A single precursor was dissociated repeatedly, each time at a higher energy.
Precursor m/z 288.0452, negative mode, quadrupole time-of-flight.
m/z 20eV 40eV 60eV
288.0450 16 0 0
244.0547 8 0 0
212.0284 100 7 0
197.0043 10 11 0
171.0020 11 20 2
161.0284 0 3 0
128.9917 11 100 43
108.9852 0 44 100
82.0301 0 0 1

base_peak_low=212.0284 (C10H8ClFNO-); base_peak_high=108.9852 (C6H2Cl-)
Q: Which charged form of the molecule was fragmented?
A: [M-H]-
Q: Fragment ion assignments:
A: 212.0284 C10H8ClFNO-, 128.9917 C6H3ClF-, 108.9852 C6H2Cl-
Q: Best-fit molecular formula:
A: C12H13ClFNO4
Q: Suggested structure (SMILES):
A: COCC(C)(NC(=O)c1ccc(Cl)c(F)c1)C(=O)O
